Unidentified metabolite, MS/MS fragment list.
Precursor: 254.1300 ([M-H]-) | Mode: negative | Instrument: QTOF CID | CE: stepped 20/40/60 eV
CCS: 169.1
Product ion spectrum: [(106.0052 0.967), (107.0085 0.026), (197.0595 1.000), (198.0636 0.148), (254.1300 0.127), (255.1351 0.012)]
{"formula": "C15H17N3O", "smiles": "CC(C)CNc1oc(Cc2ccccc2)nc1C#N"}
